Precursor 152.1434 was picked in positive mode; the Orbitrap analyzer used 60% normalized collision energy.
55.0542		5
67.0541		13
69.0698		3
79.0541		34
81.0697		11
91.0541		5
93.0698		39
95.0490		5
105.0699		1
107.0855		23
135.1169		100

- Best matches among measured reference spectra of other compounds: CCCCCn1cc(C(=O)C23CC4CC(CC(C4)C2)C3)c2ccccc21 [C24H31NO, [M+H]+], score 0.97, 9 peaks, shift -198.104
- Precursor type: [M+H]+
- Enter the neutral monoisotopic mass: 151.1361
- Formula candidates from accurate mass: C10H17N (+0.2 ppm)
- Formula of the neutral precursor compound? C10H17N
- How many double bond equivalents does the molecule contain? 3
- To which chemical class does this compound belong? Organonitrogen compounds / Amines
- Tentative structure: NC12CC3CC(CC(C3)C1)C2
- Title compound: amantadine
